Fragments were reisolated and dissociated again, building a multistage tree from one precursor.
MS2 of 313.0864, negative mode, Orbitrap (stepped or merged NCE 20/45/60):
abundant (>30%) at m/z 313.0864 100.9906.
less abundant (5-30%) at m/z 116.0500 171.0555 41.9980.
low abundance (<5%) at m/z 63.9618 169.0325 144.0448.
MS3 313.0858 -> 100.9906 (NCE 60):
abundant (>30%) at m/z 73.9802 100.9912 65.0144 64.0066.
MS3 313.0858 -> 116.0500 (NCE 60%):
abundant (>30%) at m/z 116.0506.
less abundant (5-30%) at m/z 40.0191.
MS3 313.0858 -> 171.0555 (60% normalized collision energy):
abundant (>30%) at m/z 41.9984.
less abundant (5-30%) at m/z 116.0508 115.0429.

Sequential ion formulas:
C16H14ClN4O- -(C13H12N2O)-> C3H2ClN2-
C16H14ClN4O- -(C8H8ClN3O)-> C8H6N-
C16H14ClN4O- -(C6H7ClN2)-> C10H7N2O-
ADDUCT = [M-H]-
FORMULA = C16H15ClN4O
SMILES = O=C(c1cc2ccccc2[nH]1)N1CC(Cn2cc(Cl)cn2)C1
